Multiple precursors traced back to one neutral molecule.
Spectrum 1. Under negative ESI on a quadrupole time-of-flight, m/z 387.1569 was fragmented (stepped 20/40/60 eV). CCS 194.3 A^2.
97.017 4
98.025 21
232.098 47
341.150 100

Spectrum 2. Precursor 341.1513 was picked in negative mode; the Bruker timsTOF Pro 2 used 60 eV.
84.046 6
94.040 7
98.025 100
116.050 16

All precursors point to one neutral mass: 342.1587 from 387.1569 as [M+HCOO]-, 342.1586 from 341.1513 as [M-H]-.
So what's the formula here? C19H22N2O4. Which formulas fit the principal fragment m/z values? from the [M+HCOO]- precursor, 341.150 C19H21N2O4-, 232.098 C13H14NO3-, 98.025 C4H4NO2-, 97.017 C4H3NO2-. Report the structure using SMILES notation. COCc1ccccc1CNC(=O)C1CC(=O)N(Cc2ccco2)C1. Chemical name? 1-[(furan-2-yl)methyl]-N-{[2-(methoxymethyl)phenyl]methyl}-5-oxopyrrolidine-3-carboxamide.
